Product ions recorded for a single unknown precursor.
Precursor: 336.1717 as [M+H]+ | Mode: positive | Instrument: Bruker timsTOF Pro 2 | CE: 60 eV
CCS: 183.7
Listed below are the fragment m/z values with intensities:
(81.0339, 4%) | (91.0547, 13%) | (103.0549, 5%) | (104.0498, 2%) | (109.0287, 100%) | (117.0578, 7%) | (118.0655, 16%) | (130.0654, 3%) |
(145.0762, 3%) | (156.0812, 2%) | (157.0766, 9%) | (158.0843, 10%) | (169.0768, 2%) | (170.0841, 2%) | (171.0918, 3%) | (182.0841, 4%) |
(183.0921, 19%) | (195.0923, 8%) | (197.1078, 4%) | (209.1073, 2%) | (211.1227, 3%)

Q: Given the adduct [M+H]+, what is the neutral mass? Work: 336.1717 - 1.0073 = 335.1644 Da.
The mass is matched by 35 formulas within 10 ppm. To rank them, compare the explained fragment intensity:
C20H21N3O2 +3.1 ppm, 100%
C17H22FN3O3 -0.3 ppm, 96%
C17H25N3O2S -6.9 ppm, 96%
Most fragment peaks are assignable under C20H21N3O2, so it is kept (+3.1 ppm, RDBE 12).
Fragments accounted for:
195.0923 C13H11N2+, loss of C7H11NO2
183.0921 C12H11N2+, loss of C8H11NO2
158.0843 C10H10N2+, loss of C10H12NO2
157.0766 C10H9N2+, loss of C10H13NO2
118.0655 C8H8N+, loss of C12H14N2O2
117.0578 C8H7N+, loss of C12H15N2O2
109.0287 C6H5O2+, loss of C14H17N3
This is 1-(3-methylfuran-2-carbonyl)-2-(4-phenyl-1H-imidazol-2-yl)piperidine (C20H21N3O2): Cc1ccoc1C(=O)N1CCCCC1c1nc(-c2ccccc2)c[nH]1
